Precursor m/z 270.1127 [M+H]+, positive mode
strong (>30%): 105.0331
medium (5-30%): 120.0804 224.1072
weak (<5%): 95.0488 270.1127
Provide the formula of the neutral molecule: C16H15NO3. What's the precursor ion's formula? C16H16NO3+. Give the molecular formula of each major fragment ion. 224.1072 C15H14NO+, 120.0804 C8H10N+, 105.0331 C7H5O+. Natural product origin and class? Amino acids and Peptides > Small peptides > Dipeptides. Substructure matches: carboxylic acid, amide, benzene ring. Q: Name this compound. N-Benzoyl-l-phenylalanine. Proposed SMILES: O=C(NC(Cc1ccccc1)C(=O)O)c1ccccc1. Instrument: Orbitrap ID-X. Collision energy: NCE 20%.
